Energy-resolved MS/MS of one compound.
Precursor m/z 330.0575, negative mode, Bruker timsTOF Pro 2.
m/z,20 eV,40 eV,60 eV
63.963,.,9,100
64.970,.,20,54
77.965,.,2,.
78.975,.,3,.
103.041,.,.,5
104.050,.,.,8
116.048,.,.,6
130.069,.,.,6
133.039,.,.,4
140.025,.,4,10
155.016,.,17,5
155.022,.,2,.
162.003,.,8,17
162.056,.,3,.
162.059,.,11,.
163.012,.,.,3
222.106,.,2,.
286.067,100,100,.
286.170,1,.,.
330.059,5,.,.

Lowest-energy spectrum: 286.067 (C13H17ClNO2S-) on top. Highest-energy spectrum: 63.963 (O2S-) on top.
- What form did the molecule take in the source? [M-H]-
- Top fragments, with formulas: 286.067 C13H17ClNO2S-; 162.059 C6H12NO2S-; 162.003 C8H4NOS-; 155.016 C7H7O2S-; 64.970 HO2S-; 63.963 O2S-
- Formula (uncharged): C14H18ClNO4S
- Proposed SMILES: N1(S(=O)(=O)c2cc(C)ccc2Cl)CCCCC1CC(=O)O
